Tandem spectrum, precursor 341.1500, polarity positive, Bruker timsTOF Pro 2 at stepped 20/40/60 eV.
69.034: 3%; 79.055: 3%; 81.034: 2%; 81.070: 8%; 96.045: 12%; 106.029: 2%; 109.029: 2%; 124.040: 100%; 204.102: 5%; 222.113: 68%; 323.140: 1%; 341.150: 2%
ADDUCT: [M+H]+
NEUTRAL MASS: 340.1423
FORMULA: C19H20N2O4
FRAGMENTS: 222.113 C12H16NO3+, 124.040 C6H6NO2+, 96.045 C5H6NO+
SMILES: N#Cc1cccc(OCc2ccoc2C(=O)NC2CCC(O)CC2)c1
